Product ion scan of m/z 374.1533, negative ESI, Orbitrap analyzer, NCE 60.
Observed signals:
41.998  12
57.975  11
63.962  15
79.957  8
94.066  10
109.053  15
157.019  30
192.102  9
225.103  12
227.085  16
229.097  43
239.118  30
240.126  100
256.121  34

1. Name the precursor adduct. [M-H]-
2. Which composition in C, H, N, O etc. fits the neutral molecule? C19H25N3O3S
3. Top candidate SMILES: Cc1c(C)cccc1NC(=O)c1[nH]c(C)c(S(=O)(=O)N2CCCC2)c1C
4. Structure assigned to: N-(2,3-DIMETHYLPHENYL)-3,5-DIMETHYL-4-(PYRROLIDINE-1-SULFONYL)-1H-PYRROLE-2-CARBOXAMIDE
